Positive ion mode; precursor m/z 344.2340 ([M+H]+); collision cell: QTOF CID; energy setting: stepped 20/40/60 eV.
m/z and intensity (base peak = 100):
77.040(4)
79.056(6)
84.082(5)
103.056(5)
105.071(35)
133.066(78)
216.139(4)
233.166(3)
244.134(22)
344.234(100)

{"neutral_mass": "343.2260", "precursor_ion": "C20H30N3O2+", "fragments": "244.134 C15H18NO2+, 133.066 C9H9O+, 105.071 C8H9+", "diagnostic_ions": "84.082 = tetrahydropyridinium (piperidine type), 77.040 = phenyl", "formula": "C20H29N3O2", "rdbe": "8", "groups": "amide, primary amine, benzene ring, piperidine", "smiles": "Cc1cc(C)cc(C(=O)N2CCCC(C(=O)N3CCCC(N)C3)C2)c1"}
